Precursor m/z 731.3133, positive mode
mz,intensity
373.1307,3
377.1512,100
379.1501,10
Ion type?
[2M+Na]+
MolecularFormula:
C17H26N2O4S
Assign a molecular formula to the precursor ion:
C34H52N4NaO8S2+
Which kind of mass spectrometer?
Bruker timsTOF Pro 2
CE:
20/40/60 eV combined
Collision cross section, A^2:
266.8
